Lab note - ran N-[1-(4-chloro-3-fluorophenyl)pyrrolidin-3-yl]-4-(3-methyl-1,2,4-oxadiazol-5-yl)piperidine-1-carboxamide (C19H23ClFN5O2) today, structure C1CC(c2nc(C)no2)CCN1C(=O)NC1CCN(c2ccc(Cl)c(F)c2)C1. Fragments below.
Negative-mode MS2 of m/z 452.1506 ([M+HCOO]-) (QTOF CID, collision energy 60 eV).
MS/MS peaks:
Peak      m/z       height
-----------------------------
1         109.0411  6
2         122.0400  9
3         122.0480  10
4         144.0021  100
5         158.0173  18
6         166.0982  12
7         170.0178  17
8         211.0456  9
Collision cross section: 215.4
